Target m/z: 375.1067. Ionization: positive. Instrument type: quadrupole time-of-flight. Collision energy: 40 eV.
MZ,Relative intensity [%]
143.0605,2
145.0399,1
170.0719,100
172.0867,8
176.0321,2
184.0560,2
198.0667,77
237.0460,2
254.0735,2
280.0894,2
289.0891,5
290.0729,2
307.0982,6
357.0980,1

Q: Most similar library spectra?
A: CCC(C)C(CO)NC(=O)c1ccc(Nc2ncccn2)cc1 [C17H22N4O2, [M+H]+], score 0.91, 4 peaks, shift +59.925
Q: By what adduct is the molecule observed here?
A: [M+H]+
Q: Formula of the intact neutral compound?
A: C18H13F3N4O2
Q: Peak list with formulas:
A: 307.0982 C17H12FN4O+, 198.0667 C11H8N3O+, 172.0867 C10H10N3+
Q: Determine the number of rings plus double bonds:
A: 13
Q: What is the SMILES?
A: O(c1cc(F)cc(NC(=O)c2cccc(Nc3ncccn3)c2)c1)C(F)F
